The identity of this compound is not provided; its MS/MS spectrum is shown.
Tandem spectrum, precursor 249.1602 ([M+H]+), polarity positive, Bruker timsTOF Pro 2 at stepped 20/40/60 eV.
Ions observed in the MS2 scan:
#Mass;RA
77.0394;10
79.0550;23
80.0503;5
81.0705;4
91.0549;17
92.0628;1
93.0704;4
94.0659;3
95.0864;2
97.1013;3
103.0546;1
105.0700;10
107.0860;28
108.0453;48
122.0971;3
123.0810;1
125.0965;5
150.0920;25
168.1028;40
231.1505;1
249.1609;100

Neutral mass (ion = [M+H]+): 249.1602 - 1.0073 = 248.1529 Da.
Considering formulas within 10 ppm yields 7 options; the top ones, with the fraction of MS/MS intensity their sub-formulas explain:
C7H20N8S -1.0 ppm, 17%
C14H20N2O2 +1.8 ppm, 94%
C12H25O3P -4.9 ppm, 6%
C9H21ClN6 +5.2 ppm, 24%
C7H17FN8O +8.0 ppm, 46%
Fragment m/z 168.1028 (C9H14NO2+) is derivable from C14H20N2O2 only; C7H17FN8O lacks the atoms for it.
Result: C14H20N2O2 explains the most MS/MS signal at +1.8 ppm, RDBE 6.
Subformula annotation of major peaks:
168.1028 C9H14NO2+, loss of C5H7N
150.0920 C9H12NO+, loss of C5H9NO
125.0965 C8H13O+, loss of C6H8N2O
108.0453 C6H6NO+, loss of C8H15NO
107.0860 C8H11+, loss of C6H10N2O2
105.0700 C8H9+, loss of C6H12N2O2
91.0549 C7H7+, loss of C7H14N2O2
79.0550 C6H7+, loss of C8H14N2O2
77.0394 C6H5+, loss of C8H16N2O2
Bond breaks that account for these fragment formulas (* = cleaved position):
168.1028 *C(=O)N1CC2CCC1C(CO)C2
150.0920 *CC1CC2CCC1N(C(*)=O)C2
125.0965 *CC1CCC(*)C(CO)C1
108.0453 *C(=O)c1cccn1C
Best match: [2-(1-methyl-1H-pyrrole-2-carbonyl)-2-azabicyclo[2.2.2]octan-6-yl]methanol (C14H20N2O2), SMILES Cn1cccc1C(=O)N1CC2CCC1C(CO)C2
